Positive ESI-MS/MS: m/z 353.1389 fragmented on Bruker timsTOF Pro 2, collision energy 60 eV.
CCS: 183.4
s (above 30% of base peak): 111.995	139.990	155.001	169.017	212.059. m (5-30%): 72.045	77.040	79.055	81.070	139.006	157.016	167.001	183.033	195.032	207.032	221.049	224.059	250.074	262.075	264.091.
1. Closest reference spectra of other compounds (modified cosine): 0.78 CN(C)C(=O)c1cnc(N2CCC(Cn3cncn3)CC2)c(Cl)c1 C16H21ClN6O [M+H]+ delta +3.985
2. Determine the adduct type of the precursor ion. [M+H]+
3. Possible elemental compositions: C11H21FN6O4S (-3.6 ppm), C16H21ClN4O3 (+4.0 ppm), C19H17FN4O2 (-5.5 ppm); 85 CHNOPSFCl formulas within 10 ppm
4. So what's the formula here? C16H21ClN4O3
5. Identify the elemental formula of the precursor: C16H22ClN4O3+
6. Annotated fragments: 212.059 C9H11ClN3O+, 169.017 C7H6ClN2O+, 155.001 C6H4ClN2O+
7. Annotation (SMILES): CN(C)C(=O)c1cnc(N2CC3COCCC3(C(N)=O)C2)c(Cl)c1
8. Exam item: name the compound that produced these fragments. 6-[(3aR,7aR)-7a-carbamoyl-octahydropyrano[3,4-c]pyrrol-2-yl]-5-chloro-N,N-dimethylpyridine-3-carboxamide
